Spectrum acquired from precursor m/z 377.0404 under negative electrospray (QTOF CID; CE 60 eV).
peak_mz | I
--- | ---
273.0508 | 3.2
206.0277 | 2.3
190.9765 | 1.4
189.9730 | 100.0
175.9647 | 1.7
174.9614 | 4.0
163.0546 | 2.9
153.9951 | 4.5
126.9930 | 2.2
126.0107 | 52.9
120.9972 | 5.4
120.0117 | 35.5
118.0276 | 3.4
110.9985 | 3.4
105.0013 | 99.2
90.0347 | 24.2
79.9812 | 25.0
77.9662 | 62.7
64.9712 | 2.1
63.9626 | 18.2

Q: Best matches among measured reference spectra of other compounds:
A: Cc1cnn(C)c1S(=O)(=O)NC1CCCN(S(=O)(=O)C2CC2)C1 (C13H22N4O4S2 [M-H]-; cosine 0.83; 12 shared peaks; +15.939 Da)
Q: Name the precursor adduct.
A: [M-H]-
Q: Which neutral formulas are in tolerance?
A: C18H5F3N6O (0.0 ppm), C14H19ClN2O4S2 (+0.5 ppm), C23H7FN2O3 (+9.5 ppm); 196 CHNOPSFCl formulas within 10 ppm
Q: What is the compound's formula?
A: C14H19ClN2O4S2
Q: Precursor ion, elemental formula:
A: C14H18ClN2O4S2-
Q: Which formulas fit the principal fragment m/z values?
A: 189.9730 C6H5ClNO2S-, 120.0117 C3H6NO2S-, 105.0013 C3H5O2S-, 79.9812 H2NO2S-, 77.9662 NO2S-
Q: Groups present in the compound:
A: sulfonamide, benzene ring, piperidine, aryl chloride
Q: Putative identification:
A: 2-chloro-N-[(3R)-1-(cyclopropanesulfonyl)piperidin-3-yl]benzene-1-sulfonamide
Q: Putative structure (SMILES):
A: O=S(=O)(NC1CCCN(S(=O)(=O)C2CC2)C1)c1ccccc1Cl
